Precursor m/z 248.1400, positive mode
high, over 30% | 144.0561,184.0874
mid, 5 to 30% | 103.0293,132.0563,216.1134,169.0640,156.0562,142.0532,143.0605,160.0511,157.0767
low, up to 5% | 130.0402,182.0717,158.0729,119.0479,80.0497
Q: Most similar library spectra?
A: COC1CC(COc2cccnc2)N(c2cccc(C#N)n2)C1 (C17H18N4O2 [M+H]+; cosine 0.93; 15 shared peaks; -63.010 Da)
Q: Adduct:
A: [M+H]+
Q: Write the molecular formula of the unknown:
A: C13H17N3O2
Q: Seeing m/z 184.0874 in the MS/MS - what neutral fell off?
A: C2H8O2
Q: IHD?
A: 7
Q: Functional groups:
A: methoxy, nitrile, pyridine, pyrrolidine
Q: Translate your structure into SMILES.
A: C1(OC)CC(COC)N(c2ccc(C#N)cn2)C1
Q: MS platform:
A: Bruker timsTOF Pro 2
Q: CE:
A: 40 eV
Q: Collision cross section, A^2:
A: 156.4
